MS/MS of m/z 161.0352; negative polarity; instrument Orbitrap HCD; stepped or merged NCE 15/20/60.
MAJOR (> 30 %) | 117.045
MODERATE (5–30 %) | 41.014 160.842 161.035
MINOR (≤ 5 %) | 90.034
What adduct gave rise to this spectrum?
[M-H]-
Molecular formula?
C8H6N2O2
Proposed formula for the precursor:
C8H5N2O2-
What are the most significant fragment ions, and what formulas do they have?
117.045 C7H5N2-
Output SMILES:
O=C(O)c1n[nH]c2ccccc12
Record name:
Indazole-3-carboxylic acid
